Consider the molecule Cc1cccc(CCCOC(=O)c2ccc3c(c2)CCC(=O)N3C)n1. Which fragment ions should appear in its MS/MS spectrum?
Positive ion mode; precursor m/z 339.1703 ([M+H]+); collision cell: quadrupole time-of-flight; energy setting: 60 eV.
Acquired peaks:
{"peaks": [[77.0385, 9, "C6H5+"], [79.0543, 11], [91.0544, 10, "C7H7+"], [92.0497, 14, "C6H6N+"], [106.0653, 39, "C7H8N+"], [115.0545, 7, "C9H7+"], [117.0577, 24, "C8H7N+"], [118.0652, 12, "C8H8N+"], [132.0812, 27, "C9H10N+"], [134.0970, 100, "C9H12N+"], [160.0763, 15, "C10H10NO+"], [188.0714, 26, "C11H10NO2+"]]}
CCS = 188.3
